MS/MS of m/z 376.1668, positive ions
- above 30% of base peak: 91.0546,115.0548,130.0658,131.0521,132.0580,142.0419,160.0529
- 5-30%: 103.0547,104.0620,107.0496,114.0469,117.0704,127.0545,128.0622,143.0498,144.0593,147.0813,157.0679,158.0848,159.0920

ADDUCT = [M+H]+
CANDIDATE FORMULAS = C12H30N3O6PS (+0.6 ppm), C21H26ClNO3 (-1.6 ppm), C22H21N3O3 (+3.3 ppm), C12H25N9OS2 (-7.5 ppm), C11H23F2N5O7 (+7.9 ppm); 82 CHNOPSFCl formulas within 10 ppm
FORMULA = C22H21N3O3
DIAGNOSTIC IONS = 91.0546 = benzyl/tropylium
GROUPS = amide, methoxy, benzene ring, pyrimidine
SMILES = COc1ccc(C2CC2C(=O)Nc2ccc(Oc3nccc(C)n3)cc2)cc1
INSTRUMENT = Bruker timsTOF Pro 2
COLLISION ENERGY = 60 eV
CCS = 211.0
